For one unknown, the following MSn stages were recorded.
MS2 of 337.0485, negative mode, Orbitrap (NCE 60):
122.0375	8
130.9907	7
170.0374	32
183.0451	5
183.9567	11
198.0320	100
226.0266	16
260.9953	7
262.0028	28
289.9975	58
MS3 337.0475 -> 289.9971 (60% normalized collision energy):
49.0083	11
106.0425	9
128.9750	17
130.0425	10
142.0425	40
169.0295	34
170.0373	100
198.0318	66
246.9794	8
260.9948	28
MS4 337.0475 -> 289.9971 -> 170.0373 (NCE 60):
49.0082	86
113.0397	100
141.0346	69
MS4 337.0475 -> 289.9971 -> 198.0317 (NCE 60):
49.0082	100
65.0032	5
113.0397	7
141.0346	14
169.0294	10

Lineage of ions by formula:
C16H14ClO6- -(C2H7O)-> C14H7ClO5-
Adduct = [M-H]-
Formula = C16H15ClO6
Class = Benzophenones
Smiles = COc1cc(O)c(C(=O)c2c(C)cc(O)cc2OC)c(O)c1Cl
Name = Griseophenone B
